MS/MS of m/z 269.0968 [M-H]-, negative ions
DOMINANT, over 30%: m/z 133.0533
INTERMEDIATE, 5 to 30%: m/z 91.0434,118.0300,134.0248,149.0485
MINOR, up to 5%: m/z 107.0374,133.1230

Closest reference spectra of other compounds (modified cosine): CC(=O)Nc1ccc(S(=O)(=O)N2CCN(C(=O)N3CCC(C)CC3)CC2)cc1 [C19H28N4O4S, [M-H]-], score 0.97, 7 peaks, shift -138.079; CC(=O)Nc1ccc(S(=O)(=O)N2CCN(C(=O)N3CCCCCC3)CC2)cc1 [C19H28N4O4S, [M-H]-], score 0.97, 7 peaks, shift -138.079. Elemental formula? C12H18N2O3S. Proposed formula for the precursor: C12H17N2O3S-. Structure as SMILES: CCN(CC)S(=O)(=O)c1ccc(NC(C)=O)cc1. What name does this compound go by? N-[4-(diethylsulfamoyl)phenyl]acetamide. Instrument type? Bruker timsTOF Pro 2. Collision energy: 40 eV. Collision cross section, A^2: 162.5.
